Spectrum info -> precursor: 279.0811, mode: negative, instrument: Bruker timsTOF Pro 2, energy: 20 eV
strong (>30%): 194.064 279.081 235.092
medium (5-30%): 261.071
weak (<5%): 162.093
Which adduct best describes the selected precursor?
[M-H]-
Formulas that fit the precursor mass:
C13H16N2O3S (+0.8 ppm), C10H14F6O2 (-5.1 ppm), C9H16N2O8 (-8.2 ppm); 35 CHNOPSFCl formulas within 10 ppm
Top-ranked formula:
C13H16N2O3S
Which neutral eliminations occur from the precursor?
H2O (water) to 261.071; CO2 (carbon dioxide) to 235.092
Report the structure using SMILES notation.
Cc1nscc1C(=O)N1CC2CCCC2C1C(=O)O
